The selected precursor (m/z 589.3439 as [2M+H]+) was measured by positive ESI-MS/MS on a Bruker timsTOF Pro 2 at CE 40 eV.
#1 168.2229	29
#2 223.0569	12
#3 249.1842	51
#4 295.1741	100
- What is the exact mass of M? 294.1692
- Which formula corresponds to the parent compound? C14H22N4O3
